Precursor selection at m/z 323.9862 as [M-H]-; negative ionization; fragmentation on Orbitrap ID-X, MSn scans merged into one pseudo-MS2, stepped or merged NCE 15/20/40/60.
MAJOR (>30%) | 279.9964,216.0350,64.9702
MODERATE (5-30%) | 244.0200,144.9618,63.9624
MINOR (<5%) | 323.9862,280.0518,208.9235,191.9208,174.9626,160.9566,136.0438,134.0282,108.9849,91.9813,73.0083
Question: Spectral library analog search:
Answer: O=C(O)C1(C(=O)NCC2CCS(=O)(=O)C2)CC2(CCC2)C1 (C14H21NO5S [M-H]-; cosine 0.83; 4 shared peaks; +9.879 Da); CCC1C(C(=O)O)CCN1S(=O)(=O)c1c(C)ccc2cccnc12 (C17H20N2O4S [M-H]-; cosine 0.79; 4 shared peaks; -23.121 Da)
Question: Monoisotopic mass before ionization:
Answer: 324.9942
Question: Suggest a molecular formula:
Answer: C11H13Cl2NO4S
Question: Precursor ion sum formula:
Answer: C11H12Cl2NO4S-
Question: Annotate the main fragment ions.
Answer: 279.9964 C10H12Cl2NO2S-; 244.0200 C10H11ClNO2S-; 144.9618 C6H3Cl2-; 64.9702 HO2S-; 63.9624 O2S-
Question: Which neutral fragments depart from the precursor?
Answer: CO2 (carbon dioxide) to 279.9964
Question: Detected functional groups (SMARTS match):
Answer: carboxylic acid, sulfonamide, benzene ring, aryl chloride
Question: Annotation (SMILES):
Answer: CC(C)CNS(=O)(=O)c1cc(C(=O)O)c(Cl)cc1Cl
